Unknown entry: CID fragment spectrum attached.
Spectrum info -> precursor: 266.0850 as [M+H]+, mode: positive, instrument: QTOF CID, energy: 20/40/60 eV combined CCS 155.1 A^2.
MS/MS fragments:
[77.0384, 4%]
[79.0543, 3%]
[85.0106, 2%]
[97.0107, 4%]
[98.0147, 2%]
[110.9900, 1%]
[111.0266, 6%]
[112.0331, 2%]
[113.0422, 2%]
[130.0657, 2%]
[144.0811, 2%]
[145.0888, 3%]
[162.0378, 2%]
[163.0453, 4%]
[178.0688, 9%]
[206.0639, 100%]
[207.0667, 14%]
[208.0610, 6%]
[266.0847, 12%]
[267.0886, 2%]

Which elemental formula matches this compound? C13H15NO3S
Annotated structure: COC(=O)C(C)(C)c1nc(-c2ccco2)sc1C
Can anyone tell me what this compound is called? methyl 2-[2-(furan-2-yl)-5-methyl-1,3-thiazol-4-yl]-2-methylpropanoate
